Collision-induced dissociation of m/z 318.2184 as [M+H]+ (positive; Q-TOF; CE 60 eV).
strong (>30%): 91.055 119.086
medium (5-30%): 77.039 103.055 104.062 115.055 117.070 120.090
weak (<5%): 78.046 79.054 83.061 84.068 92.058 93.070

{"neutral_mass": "317.2103", "precursor_ion": "C18H28N3O2+", "fragments": "119.086 C9H11+; 117.070 C9H9+; 104.062 C8H8+; 103.055 C8H7+; 91.055 C7H7+", "diagnostic_ions": "91.055 = benzyl/tropylium, 77.039 = phenyl", "formula": "C18H27N3O2", "rdbe": "7", "groups": "amide; tertiary amine; benzene ring; piperazine", "smiles": "Cc1cccc(CN2CCN(C3(C(N)=O)CCOC3)CC2)c1C", "name": "3-{4-[(2,3-dimethylphenyl)methyl]piperazin-1-yl}oxolane-3-carboxamide"}
